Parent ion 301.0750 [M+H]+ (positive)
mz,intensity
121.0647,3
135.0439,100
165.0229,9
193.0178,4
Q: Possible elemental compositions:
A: C11H16ClF3N2S (+0.8 ppm), C14H12N4O2S (-1.2 ppm), C15H18Cl2O2 (-2.2 ppm); 24 CHNOPSFCl formulas within 5 ppm
Q: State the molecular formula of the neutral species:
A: C14H12N4O2S
Q: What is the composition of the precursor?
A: C14H13N4O2S+
Q: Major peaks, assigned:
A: 193.0178 C7H5N4OS+; 165.0229 C6H5N4S+; 135.0439 C8H7O2+; 121.0647 C8H9O+
Q: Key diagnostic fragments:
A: 135.0439 = methylenedioxybenzyl or methoxybenzoyl
Q: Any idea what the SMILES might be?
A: COc1ccc(C(=O)CSc2ncnc3nc[nH]c23)cc1
Q: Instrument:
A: Orbitrap ID-X
Q: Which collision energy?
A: NCE 30
